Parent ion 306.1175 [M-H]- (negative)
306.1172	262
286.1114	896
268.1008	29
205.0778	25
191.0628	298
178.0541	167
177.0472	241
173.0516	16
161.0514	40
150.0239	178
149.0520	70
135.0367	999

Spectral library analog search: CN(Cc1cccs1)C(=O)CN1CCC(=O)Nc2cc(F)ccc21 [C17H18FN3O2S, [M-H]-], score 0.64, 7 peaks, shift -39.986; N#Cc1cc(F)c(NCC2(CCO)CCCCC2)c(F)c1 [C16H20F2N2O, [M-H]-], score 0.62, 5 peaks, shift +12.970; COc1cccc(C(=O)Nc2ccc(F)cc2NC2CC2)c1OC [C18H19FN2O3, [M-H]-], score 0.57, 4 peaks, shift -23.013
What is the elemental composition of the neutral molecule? C14H15F2N5O
Fragmentation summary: 286.1114 C14H13FN5O-, 191.0628 C10H8FN2O-, 177.0472 C9H6FN2O-, 149.0520 C8H6FN2-, 135.0367 C7H4FN2-
What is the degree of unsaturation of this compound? 9
Molecular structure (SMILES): O=C1CCN(Cc2ncnn2CCF)c2ccc(F)cc2N1
MS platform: Bruker timsTOF Pro 2
Energy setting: 20/40/60 eV combined
Collision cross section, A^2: 162.9
